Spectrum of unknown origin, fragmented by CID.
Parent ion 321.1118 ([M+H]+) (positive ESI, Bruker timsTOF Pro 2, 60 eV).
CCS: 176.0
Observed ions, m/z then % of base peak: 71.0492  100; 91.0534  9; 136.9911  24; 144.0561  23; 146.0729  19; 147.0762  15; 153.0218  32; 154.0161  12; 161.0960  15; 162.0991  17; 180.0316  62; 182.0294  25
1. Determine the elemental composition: C15H17ClN4O2
2. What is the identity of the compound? 5-chloro-6-[4-(oxolane-2-carbonyl)piperazin-1-yl]pyridine-3-carbonitrile
3. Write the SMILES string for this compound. N#Cc1cnc(N2CCN(C(=O)C3CCCO3)CC2)c(Cl)c1
